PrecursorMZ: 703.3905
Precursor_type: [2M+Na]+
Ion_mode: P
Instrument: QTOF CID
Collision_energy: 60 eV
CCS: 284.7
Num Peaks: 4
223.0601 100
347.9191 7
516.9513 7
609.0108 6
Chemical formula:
C18H24N6O
Library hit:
N-(1-benzyl-1H-1,2,3-triazol-4-yl)-3-methyl-octahydropyrrolo[1,2-a]pyrazine-2-carboxamide
Output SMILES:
CC1CN2CCCC2CN1C(=O)Nc1cn(Cc2ccccc2)nn1
